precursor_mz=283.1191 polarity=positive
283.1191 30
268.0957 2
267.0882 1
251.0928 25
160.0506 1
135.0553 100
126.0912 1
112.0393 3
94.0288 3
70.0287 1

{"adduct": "[M+H]+", "neutral_mass": "282.1117", "formula": "C15H14N4O2", "neutral_losses": "CH4O (methanol) to 251.0928", "smiles": "COc1ccccc1-c1noc(-c2cnc(C)nc2C)n1", "instrument": "Orbitrap ID-X", "collision_energy": "NCE 20%"}
